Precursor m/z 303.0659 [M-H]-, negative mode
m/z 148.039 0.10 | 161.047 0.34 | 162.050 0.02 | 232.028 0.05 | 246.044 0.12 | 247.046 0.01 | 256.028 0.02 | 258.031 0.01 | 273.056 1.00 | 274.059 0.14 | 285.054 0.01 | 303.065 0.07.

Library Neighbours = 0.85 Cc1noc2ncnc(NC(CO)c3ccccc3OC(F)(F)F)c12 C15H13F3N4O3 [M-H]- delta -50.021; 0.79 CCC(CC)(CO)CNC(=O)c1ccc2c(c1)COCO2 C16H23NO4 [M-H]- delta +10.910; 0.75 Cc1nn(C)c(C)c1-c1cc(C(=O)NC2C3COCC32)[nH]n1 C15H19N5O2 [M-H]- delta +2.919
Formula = C14H13ClN4O2
Precursor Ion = C14H12ClN4O2-
Name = 2-(3-chlorophenyl)-2-({3-methyl-[1,2]oxazolo[5,4-d]pyrimidin-4-yl}amino)ethan-1-ol
Smiles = Cc1noc2ncnc(NC(CO)c3cccc(Cl)c3)c12
Instrument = Bruker timsTOF Pro 2
Collision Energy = 20 eV
Ccs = 168.1
